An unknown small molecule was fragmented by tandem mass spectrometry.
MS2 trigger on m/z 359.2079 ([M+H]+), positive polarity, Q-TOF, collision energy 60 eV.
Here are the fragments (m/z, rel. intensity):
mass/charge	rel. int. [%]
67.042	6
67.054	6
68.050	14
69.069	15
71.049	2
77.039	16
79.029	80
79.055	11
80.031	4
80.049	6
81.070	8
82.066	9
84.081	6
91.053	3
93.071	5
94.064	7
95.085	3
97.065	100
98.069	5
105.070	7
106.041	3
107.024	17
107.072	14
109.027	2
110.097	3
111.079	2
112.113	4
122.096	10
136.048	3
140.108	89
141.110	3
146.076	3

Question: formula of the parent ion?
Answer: C19H27N4O3+
Question: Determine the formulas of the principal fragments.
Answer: 140.108 C8H14NO+; 97.065 C6H9O+; 79.029 C4H3N2+
Question: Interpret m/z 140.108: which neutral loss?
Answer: C11H13N3O2
Question: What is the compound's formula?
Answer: C19H26N4O3
Question: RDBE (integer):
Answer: 9
Question: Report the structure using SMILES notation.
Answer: CC1(C)CN(C(=O)C2CC2(C)C)CC2(CN(C(=O)c3cnccn3)C2)O1
